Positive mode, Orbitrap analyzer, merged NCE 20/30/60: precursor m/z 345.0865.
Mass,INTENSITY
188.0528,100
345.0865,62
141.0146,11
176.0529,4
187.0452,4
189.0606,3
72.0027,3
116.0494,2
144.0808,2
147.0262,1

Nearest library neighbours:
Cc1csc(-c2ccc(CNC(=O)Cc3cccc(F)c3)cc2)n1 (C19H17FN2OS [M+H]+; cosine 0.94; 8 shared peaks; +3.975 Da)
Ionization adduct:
[M+H]+
Which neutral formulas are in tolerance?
C8H18ClF4N4O2P (+0.1 ppm), C12H16N4O6S (+0.5 ppm), C18H14F2N2OS (-0.8 ppm), C11H20O10S (+4.4 ppm), C11H21ClN2O6S (-4.8 ppm); 58 CHNOPSFCl formulas within 5 ppm
Give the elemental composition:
C18H14F2N2OS
Precursor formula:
C18H15F2N2OS+
MS2 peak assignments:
188.0528 C11H10NS+, 187.0452 C11H9NS+, 176.0529 C10H10NS+, 141.0146 C7H3F2O+
What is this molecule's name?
3,5-DIFLUORO-N-{[4-(4-METHYL-1,3-THIAZOL-2-YL)PHENYL]METHYL}BENZAMIDE
What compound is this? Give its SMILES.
Cc1csc(-c2ccc(CNC(=O)c3cc(F)cc(F)c3)cc2)n1
